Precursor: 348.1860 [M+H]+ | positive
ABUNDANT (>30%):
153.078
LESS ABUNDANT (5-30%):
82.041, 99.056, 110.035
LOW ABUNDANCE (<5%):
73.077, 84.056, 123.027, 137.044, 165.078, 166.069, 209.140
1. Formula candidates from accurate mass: C17H25N5OS (+2.1 ppm), C14H23F6N3 (-2.6 ppm), C11H28Cl2FN7 (+5.7 ppm), C10H26FN5O7 (-8.4 ppm); 35 CHNOPSFCl formulas within 10 ppm
2. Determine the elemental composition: C17H25N5OS
3. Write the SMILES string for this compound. C1CN(CCNC(=O)Nc2cnn(C(C)(C)C)c2)Cc2ccsc21
4. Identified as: 3-(1-tert-butyl-1H-pyrazol-4-yl)-1-(2-{4H,5H,6H,7H-thieno[3,2-c]pyridin-5-yl}ethyl)urea
5. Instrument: Bruker timsTOF Pro 2
6. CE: 60 eV
7. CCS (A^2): 194.0
